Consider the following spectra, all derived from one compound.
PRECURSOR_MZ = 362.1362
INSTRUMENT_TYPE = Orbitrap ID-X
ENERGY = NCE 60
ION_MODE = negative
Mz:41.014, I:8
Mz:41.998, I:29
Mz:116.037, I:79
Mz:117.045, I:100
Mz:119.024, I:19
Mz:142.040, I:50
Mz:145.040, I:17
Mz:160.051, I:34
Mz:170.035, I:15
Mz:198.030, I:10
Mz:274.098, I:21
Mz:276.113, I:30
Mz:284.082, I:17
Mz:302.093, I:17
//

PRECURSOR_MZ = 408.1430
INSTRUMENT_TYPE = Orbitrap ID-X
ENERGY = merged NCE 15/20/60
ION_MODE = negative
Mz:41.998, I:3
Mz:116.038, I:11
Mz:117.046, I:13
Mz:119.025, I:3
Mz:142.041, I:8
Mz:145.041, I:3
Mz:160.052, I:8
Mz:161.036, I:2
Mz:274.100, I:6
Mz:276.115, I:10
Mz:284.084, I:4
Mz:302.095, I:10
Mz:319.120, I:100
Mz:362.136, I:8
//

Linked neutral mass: 363.1435 from 362.1362 as [M-H]-, 363.1448 from 408.1430 as [M+HCOO]-
Candidate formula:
C18H17N7O2
Fragment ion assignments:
from the [M-H]- precursor, 145.040 C8H5N2O-; 41.998 CNO-; 41.014 CHN2-
SMILES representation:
n1(-c2cccc(C(=O)N3Cc4ccccc4CC3C(N)=O)c2)nnnc1N
